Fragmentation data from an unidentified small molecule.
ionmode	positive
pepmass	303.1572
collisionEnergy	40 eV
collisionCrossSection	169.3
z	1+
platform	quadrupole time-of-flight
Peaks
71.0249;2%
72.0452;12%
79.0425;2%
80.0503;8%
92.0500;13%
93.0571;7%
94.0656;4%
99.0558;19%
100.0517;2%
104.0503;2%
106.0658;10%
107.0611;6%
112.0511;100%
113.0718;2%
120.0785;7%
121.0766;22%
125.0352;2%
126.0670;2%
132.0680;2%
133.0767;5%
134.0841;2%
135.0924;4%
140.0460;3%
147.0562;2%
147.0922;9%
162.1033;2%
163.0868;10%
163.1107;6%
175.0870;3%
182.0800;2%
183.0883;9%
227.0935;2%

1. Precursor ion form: [M+H]+
2. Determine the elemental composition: C14H18N6O2
3. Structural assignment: n1ccc(C2CNCCN2C(=O)Cn2ncn(C)c2=O)cc1
4. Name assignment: 4-methyl-1-{2-oxo-2-[2-(pyridin-4-yl)piperazin-1-yl]ethyl}-4,5-dihydro-1H-1,2,4-triazol-5-one
